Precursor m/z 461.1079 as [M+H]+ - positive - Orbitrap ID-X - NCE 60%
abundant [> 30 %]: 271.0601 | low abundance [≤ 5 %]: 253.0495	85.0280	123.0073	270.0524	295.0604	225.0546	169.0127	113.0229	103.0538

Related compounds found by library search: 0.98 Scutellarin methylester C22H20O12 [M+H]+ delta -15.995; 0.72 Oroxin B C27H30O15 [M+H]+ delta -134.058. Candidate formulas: C22H20O11 (+0.1 ppm), C12H17F5N10S2 (+1.5 ppm), C17H30Cl2N2O4S2 (-3.9 ppm), C15H22FN8O2PS2 (-4.9 ppm); 201 CHNOPSFCl formulas within 5 ppm. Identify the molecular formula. C22H20O11. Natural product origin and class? Shikimates and Phenylpropanoids > Flavonoids > Flavones. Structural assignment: COC(=O)C1OC(Oc2cc3oc(-c4ccccc4)cc(=O)c3c(O)c2O)C(O)C(O)C1O. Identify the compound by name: Baicalin methyl ester.
